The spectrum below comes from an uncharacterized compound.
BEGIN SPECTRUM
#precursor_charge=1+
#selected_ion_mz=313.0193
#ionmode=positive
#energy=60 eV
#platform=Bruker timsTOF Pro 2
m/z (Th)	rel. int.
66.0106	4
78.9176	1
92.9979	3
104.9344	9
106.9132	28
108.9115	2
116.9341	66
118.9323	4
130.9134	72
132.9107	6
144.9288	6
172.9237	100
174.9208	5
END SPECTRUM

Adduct [M+H]+ -> M = 313.0193 - 1.0073 = 312.0120 Da
Allowing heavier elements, C12H13BrN2O3 fits at +3.4 ppm (RDBE 7).
How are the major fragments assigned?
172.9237 C5H2BrO2+, loss of C7H12N2O
144.9288 C4H2BrO+, loss of C8H12N2O2
116.9341 C3H2Br+, loss of C9H12N2O3
92.9979 C5HO2+, loss of C7H13BrN2O
66.0106 C4H2O+, loss of C8H12BrN2O2
Give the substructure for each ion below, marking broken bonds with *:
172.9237 *C(=O)c1ccoc1Br
144.9288 *c1ccoc1Br
92.9979 *C(=O)c1ccoc1*
66.0106 *c1ccoc1*
Compound: O=C1NCC2C1CCCN2C(=O)c1ccoc1Br; Formula: C12H13BrN2O3
